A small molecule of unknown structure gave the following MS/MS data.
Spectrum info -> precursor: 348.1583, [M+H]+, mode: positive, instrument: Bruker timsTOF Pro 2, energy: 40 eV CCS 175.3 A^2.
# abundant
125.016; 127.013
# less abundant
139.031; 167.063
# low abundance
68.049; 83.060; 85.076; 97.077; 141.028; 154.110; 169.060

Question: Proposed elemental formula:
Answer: C17H22ClN5O
Question: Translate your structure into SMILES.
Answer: CC(C)(Cc1cccc(Cl)c1)C(=O)N1CC(N)C(n2ccnn2)C1
